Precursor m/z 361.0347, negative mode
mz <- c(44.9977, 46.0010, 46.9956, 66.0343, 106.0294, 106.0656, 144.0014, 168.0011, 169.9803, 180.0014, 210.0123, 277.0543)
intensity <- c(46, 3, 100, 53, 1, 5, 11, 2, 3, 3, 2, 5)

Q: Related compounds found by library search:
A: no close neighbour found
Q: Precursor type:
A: [M+Cl]-
Q: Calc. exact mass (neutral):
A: 326.0656
Q: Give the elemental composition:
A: C15H16ClFN2OS
Q: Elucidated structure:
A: CSCCC(C(=O)Nc1ccc(F)c(Cl)c1)n1cccc1
Q: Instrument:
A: Orbitrap ID-X
Q: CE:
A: NCE 60
